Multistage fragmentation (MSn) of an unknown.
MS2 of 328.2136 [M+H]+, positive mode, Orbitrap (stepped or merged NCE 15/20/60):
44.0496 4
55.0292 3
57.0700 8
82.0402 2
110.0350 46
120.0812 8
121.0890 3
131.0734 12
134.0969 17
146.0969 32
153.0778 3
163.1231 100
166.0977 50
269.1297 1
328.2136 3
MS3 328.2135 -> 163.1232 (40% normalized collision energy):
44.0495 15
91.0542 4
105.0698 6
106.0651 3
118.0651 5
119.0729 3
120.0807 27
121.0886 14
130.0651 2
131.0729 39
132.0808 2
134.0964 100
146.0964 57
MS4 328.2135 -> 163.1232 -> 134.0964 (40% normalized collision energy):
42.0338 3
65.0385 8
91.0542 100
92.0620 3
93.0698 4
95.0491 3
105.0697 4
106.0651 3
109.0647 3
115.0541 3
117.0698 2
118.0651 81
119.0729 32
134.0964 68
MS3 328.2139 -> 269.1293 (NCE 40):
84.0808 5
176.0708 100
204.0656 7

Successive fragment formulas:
C18H26N5O+ -(C8H11N3O)-> C10H15N2+ -(CH3N)-> C9H12N+
Which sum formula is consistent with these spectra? C18H25N5O. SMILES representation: CN1CCN(C(=O)Nc2cnn(C(C)(C)C)c2)Cc2ccccc21.
